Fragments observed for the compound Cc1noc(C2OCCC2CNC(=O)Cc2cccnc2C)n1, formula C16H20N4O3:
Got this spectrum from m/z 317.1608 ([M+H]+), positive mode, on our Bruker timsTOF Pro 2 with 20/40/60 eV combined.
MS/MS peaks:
-----
77.039;0.033 [C6H5+]
79.055;0.037
83.050;0.142 [C5H7O+]
106.065;0.368 [C7H8N+]
107.073;0.175 [C7H9N+]
133.077;0.023 [C8H9N2+]
134.060;0.277 [C8H8NO+]
151.087;0.022 [C8H11N2O+]
163.087;0.057 [C9H11N2O+]
167.082;0.050 [C8H11N2O2+]
184.109;0.027 [C8H14N3O2+]
317.161;1.000 [C16H21N4O3+]
-----
